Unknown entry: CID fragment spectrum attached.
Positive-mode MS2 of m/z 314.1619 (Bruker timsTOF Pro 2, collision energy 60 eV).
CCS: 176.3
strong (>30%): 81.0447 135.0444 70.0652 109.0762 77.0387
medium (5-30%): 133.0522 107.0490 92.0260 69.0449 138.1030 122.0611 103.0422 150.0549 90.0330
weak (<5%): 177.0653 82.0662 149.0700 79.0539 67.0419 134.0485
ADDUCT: [M+H]+
FORMULA: C16H19N5O2
SMILES: COc1ccc(-c2nnc(CNC(C)Cn3cccn3)o2)cc1
